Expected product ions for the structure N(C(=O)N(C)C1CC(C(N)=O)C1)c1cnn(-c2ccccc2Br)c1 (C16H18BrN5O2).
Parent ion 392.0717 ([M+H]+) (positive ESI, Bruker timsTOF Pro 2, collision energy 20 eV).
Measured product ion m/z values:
productMz: [112.0762, 129.1027, 263.9774, 155.0821, 375.0456, 392.0722, 237.9984, 98.0606]
h: [100, 73, 56, 24, 19, 15, 11, 8]
